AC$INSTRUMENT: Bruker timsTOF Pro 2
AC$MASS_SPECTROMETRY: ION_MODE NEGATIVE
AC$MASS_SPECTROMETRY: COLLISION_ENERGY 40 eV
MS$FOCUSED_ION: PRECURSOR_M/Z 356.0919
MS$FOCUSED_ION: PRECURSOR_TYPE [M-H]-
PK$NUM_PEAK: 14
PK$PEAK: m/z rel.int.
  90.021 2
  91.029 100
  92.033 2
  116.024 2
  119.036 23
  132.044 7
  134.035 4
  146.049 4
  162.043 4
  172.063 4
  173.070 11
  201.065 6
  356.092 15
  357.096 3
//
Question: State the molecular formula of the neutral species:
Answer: C17H16ClN5O2
Question: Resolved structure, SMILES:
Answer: c1cc(CC2(NC(=O)c3ccc4[nH]nnc4n3)CCOC2)ccc1Cl
Question: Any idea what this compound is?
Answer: N-{3-[(4-chlorophenyl)methyl]oxolan-3-yl}-1H-[1,2,3]triazolo[4,5-b]pyridine-5-carboxamide
